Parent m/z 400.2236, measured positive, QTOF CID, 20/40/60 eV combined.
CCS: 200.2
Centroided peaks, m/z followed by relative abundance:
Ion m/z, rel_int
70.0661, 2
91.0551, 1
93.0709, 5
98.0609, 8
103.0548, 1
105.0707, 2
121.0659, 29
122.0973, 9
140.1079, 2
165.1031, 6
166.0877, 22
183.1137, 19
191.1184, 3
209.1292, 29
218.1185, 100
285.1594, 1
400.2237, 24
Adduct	[M+H]+
Neutral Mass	399.2158
Fragments	218.1185 C13H16NO2+, 209.1292 C11H17N2O2+, 183.1137 C9H15N2O2+, 166.0877 C9H12NO2+, 121.0659 C8H9O+
Formula	C22H29N3O4
Groups	amide, alcohol, urea, benzene ring, pyrrolidine
Smiles	CC(NC(=O)N1CC2CC3CC2C1C3O)c1ccc(OCC(=O)NC2CC2)cc1
